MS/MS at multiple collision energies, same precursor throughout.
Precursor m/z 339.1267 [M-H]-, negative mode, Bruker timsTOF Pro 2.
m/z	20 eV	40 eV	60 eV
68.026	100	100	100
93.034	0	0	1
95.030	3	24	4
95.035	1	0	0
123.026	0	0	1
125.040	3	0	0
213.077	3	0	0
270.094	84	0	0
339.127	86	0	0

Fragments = 270.094 C16H13FNO2-, 95.030 C6H4F-, 68.026 C2H2N3-
Formula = C18H17FN4O2
Smiles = COc1ccc(F)cc1C(=O)NC(Cn1cncn1)c1ccccc1
